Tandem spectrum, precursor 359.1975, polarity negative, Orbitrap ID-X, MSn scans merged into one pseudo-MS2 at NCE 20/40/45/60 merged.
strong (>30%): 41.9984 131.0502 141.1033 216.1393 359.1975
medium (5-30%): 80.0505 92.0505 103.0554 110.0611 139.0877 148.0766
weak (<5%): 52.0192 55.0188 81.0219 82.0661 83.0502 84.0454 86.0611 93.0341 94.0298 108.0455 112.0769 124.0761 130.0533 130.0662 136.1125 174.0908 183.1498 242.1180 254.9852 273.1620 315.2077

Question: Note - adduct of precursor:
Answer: [M-H]-
Question: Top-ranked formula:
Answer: C20H28N2O4
Question: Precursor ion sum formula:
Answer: C20H27N2O4-
Question: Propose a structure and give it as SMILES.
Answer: CC(C)N(C)C(=O)C1CCN(C(=O)CCc2ccc(C(=O)O)cc2)CC1
